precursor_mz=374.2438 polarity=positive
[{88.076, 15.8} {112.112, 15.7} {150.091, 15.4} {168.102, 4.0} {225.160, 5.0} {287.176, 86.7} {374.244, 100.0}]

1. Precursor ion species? [M+H]+
2. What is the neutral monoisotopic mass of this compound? 373.2365
3. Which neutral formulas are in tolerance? C21H31N3O3 (0.0 ppm), C17H35F3NO2P (+2.1 ppm), C11H32FN9O2S (-4.9 ppm), C20H36ClNO3 (-5.0 ppm); 18 CHNOPSFCl formulas within 5 ppm
4. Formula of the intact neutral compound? C21H31N3O3
5. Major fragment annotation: 287.176 C17H23N2O2+, 225.160 C12H21N2O2+, 150.091 C9H12NO+, 112.112 C7H14N+, 88.076 C4H10NO+
6. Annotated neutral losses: C4H9NO (morpholine) to 287.176
7. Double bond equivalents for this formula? 8
8. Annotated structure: O=C(NCC1(N2CCOCC2)CCCCC1)NC1COc2ccccc2C1
9. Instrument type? Orbitrap ID-X
10. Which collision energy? 20% (normalized)
